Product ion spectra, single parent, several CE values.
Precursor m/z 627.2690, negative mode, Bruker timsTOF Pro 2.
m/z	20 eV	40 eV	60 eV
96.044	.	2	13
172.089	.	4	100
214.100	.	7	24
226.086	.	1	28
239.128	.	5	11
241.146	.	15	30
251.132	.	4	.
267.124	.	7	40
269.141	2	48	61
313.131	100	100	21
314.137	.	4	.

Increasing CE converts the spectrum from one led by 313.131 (C16H17N4O3-) to one led by 172.089 (C10H10N3-).
1. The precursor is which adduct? [2M-H]-
2. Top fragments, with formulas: 313.131 C16H17N4O3-, 269.141 C15H17N4O-, 241.146 C14H17N4-, 214.100 C12H12N3O-, 172.089 C10H10N3-, 96.044 C5H6NO-
3. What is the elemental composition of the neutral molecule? C16H18N4O3
4. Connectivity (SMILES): Cc1nc(C)n(-c2ccc(C(=O)N(CC(=O)O)C3CC3)cc2)n1
